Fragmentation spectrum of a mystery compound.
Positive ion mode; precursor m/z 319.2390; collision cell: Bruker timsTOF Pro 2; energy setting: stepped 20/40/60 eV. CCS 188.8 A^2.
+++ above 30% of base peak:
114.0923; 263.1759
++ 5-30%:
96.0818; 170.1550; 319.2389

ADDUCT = [M+H]+
NEUTRAL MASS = 318.2307
PRECURSOR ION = C19H31N2O2+
FRAGMENTS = 263.1759 C15H23N2O2+; 170.1550 C10H20NO+; 114.0923 C6H12NO+
NEUTRAL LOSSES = C4H8 (butene) to 263.1759
FORMULA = C19H30N2O2
RDBE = 6
GROUPS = amide; tertiary amine; benzene ring; pyrrolidine
SMILES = C(C)c1ccc(NC(=O)C(C)N2CCC(OC(C)(C)C)C2)cc1
NAME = 2-[(3S)-3-(tert-butoxy)pyrrolidin-1-yl]-N-(4-ethylphenyl)propanamide
